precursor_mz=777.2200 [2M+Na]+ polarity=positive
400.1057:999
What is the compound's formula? C19H15F4N3O. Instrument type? Bruker timsTOF Pro 2. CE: stepped 20/40/60 eV. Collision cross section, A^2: 257.2.
